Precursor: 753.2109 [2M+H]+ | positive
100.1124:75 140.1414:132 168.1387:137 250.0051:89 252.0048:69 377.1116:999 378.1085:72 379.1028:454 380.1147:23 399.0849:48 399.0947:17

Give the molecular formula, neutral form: C16H22ClFN2O3S
The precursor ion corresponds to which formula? C32H45Cl2F2N4O6S2+
Structure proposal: CC(C)(NS(=O)(=O)c1ccc(F)c(Cl)c1)C(=O)NCC1CCCC1
Instrument: Bruker timsTOF Pro 2
Which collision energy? 40 eV
CCS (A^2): 273.6
